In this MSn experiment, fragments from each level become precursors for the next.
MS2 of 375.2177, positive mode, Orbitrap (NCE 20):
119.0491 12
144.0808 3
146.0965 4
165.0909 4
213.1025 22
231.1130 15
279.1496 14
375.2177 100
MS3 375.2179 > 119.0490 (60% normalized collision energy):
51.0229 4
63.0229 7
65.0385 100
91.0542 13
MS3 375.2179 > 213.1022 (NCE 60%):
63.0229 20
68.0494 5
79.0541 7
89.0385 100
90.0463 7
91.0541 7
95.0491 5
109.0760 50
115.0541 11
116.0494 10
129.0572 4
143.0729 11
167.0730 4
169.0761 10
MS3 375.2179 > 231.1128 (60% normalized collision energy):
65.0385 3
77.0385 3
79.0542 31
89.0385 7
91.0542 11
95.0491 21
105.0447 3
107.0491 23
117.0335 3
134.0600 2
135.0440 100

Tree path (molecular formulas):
C23H27N4O+ -(C15H20N4)-> C8H7O+
C23H27N4O+ -(C10H14N2)-> C13H13N2O+
Q: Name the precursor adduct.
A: [M+H]+
Q: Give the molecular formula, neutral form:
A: C23H26N4O
Q: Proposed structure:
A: Cc1cc(C)n(Cc2cccc(C(=O)N3CC(N)C(c4ccccc4)C3)c2)n1
